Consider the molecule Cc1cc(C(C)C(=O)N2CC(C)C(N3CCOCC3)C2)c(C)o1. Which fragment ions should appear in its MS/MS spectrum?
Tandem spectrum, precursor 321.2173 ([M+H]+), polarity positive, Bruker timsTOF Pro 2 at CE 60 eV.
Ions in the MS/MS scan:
S >30%: 123.0808 [C8H11O+] | M 5-30%: 100.0758 [C5H10NO+],95.0856 [C7H11+],84.0809 [C5H10N+],95.0497 [C6H7O+],81.0697 [C6H9+],155.0822 [C7H11N2O2+],67.0544 [C5H7+]
CCS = 172.5
